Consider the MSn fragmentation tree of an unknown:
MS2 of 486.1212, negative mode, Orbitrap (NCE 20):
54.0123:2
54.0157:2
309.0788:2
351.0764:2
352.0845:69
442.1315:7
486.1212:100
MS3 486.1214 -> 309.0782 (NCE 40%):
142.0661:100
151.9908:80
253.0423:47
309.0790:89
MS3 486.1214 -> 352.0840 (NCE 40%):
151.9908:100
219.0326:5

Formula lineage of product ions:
C27H21ClN3O4- -(C8H6O2)-> C19H15ClN3O2-
Adduct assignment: [M-H]-. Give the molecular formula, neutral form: C27H22ClN3O4. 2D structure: Cn1nc(C(=O)N(Cc2ccccc2)Cc2ccc(C(=O)O)cc2)c2c1-c1cc(Cl)ccc1OC2. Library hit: Nidufexor.
